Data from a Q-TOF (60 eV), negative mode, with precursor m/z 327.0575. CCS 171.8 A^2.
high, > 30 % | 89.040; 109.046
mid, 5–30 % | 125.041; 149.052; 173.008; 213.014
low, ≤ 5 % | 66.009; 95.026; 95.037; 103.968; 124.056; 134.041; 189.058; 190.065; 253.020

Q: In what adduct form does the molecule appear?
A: [M-H]-
Q: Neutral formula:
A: C12H13FN4O4S
Q: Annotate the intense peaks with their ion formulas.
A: 173.008 C7H6FO2S-; 109.046 C7H6F-; 89.040 C7H5-
Q: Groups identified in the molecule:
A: ester, methoxy, sulfonamide, benzene ring, aryl fluoride
Q: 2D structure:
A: Cc1cc(F)cc(S(=O)(=O)Nc2ncn(CC(=O)OC)n2)c1
